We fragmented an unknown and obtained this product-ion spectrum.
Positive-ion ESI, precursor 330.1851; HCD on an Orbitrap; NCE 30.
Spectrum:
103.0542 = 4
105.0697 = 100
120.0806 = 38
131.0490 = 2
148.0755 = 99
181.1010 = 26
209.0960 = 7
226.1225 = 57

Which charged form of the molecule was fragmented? [M+H]+. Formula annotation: C23H23NO. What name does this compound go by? 2,2-diphenyl-N-(1-phenylethyl)propanamide. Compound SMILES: CC(NC(=O)C(C)(c1ccccc1)c1ccccc1)c1ccccc1.
